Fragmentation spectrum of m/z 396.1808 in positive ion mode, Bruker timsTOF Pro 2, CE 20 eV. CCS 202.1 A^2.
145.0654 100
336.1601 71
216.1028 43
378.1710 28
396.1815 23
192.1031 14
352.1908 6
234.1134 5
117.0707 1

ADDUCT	[M+H]+
FORMULA	C23H25NO5
FRAGMENTS	378.1710 C23H24NO4+; 336.1601 C21H22NO3+; 216.1028 C13H14NO2+; 192.1031 C11H14NO2+; 145.0654 C10H9O+
SMILES	COc1cc2c(cc1OC)C(CC(=O)O)N(C(=O)c1ccc3c(c1)CCC3)CC2
